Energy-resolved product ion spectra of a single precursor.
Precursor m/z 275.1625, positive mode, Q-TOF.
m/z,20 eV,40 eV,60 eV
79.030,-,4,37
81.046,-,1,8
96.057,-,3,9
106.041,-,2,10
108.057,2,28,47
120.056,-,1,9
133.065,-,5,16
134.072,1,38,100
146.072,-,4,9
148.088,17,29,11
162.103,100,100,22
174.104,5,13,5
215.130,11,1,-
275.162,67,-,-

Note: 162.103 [C9H12N3+] is the top peak at low CE, replaced by 134.072 [C7H8N3+] once the energy is high.
adduct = [M+H]+
fragments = 162.103 C9H12N3+; 148.088 C8H10N3+; 134.072 C7H8N3+; 108.057 C5H6N3+; 106.041 C5H4N3+; 79.030 C4H3N2+
formula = C13H18N6O
smiles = COCc1n[nH]c(C2CCCCN2c2ncccn2)n1
